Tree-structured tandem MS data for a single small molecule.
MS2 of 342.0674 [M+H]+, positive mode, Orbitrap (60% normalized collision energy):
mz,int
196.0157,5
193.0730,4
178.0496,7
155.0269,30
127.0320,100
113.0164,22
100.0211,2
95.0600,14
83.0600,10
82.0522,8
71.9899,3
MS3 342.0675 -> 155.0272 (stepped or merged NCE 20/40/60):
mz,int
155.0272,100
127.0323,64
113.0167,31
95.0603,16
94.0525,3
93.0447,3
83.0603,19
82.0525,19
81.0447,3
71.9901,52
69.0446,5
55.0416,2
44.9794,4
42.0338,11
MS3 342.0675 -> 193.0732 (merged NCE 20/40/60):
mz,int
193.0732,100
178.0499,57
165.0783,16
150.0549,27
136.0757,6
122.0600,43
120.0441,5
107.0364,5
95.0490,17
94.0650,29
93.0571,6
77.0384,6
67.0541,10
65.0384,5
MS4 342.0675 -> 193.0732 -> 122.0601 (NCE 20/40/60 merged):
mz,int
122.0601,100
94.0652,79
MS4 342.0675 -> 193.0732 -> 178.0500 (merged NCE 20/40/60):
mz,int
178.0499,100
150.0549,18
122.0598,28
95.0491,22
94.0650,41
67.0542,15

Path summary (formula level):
C14H17ClN3O3S+ -(C8H10ClNO2)-> C6H7N2OS+
1. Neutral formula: C14H16ClN3O3S
2. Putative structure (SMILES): COc1cc(OC)c(NC(=O)CSc2nccn2C)cc1Cl
